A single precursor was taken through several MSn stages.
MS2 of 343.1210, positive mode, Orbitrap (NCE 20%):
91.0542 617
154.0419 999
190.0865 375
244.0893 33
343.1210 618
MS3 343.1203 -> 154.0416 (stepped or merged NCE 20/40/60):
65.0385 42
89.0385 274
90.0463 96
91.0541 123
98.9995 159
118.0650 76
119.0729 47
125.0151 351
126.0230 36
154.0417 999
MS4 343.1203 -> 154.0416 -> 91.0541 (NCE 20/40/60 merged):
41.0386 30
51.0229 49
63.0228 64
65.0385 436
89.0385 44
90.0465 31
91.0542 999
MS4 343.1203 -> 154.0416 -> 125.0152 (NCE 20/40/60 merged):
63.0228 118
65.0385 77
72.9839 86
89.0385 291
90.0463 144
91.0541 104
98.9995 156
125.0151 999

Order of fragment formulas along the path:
C19H20ClN2O2+ -(C11H11NO2)-> C8H9ClN+ -(CH2ClN)-> C7H7+
C19H20ClN2O2+ -(C11H11NO2)-> C8H9ClN+ -(CH3N)-> C7H6Cl+
Adduct: [M+H]+
Formula: C19H19ClN2O2
Name: N-benzyl-1-(3-chloro-2-methylphenyl)-5-oxopyrrolidine-3-carboxamide
Smiles: Cc1c(Cl)cccc1N1CC(C(=O)NCc2ccccc2)CC1=O
